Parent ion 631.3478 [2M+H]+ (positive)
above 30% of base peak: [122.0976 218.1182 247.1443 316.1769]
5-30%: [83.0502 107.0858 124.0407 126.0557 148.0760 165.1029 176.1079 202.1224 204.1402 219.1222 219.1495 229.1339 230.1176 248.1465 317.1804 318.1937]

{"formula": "C16H21N5O2", "fragments": "316.1769 C16H22N5O2+; 247.1443 C14H19N2O2+; 122.0976 C8H12N+", "name": "N-{1-aminospiro[2.5]octan-6-yl}-5-[(1H-1,2,3-triazol-1-yl)methyl]furan-2-carboxamide", "smiles": "NC1CC12CCC(NC(=O)c1ccc(Cn3ccnn3)o1)CC2", "instrument": "Bruker timsTOF Pro 2", "collision_energy": "40 eV", "ccs": "252.9"}
